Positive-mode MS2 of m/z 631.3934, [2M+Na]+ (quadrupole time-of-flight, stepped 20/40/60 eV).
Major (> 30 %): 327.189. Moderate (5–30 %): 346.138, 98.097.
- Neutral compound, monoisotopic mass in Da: 304.2012
- Neutral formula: C15H24N6O
- Which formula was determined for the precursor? C30H48N12NaO2+
- Major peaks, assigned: 327.189 C15H24N6NaO+; 98.097 C6H12N+
- SMILES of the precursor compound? COC1CC(c2nncn2C)N(Cc2ccnn2C(C)C)C1
